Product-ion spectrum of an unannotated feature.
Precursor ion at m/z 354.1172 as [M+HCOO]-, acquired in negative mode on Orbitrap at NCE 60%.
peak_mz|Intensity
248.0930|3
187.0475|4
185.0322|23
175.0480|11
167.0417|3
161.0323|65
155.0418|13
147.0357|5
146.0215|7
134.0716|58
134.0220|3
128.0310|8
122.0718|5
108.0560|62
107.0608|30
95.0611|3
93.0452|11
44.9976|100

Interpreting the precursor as [M+HCOO]- gives M = 354.1172 - 44.9982, i.e. 309.1190 Da.
Neutral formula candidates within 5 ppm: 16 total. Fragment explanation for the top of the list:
C11H15N7O4 +1.4 ppm, 96%
C9H17F2N7OS +2.1 ppm, 97%
C14H14F3N5 -3.7 ppm, 99%
Taking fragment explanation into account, C14H14F3N5 ranks highest (-3.7 ppm; RDBE 9).
Diagnostic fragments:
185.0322 C8H4F3N2-, loss of C7H11N3O2
175.0480 C7H6F3N2-, loss of C8H9N3O2
161.0323 C6H4F3N2-, loss of C9H11N3O2
155.0418 C7H5F2N2-, loss of C8H10FN3O2
134.0716 C7H8N3-, loss of C8H7F3N2O2
128.0310 C6H4F2N-, loss of C9H11FN4O2
108.0560 C5H6N3-, loss of C10H9F3N2O2
107.0608 C6H7N2-, loss of C9H8F3N3O2
93.0452 C5H5N2-, loss of C10H10F3N3O2
Proposed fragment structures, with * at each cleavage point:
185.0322 *CN(C*)c1cc(C(F)(F)F)ccn1
161.0323 *N(*)c1cc(C(F)(F)F)ccn1
108.0560 *Nc1cc(C)ncn1
93.0452 *c1cc(C)ncn1
The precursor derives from 6-methyl-N-{1-[4-(trifluoromethyl)pyridin-2-yl]azetidin-3-yl}pyrimidin-4-amine (C14H14F3N5), SMILES Cc1cc(NC2CN(c3cc(C(F)(F)F)ccn3)C2)ncn1.
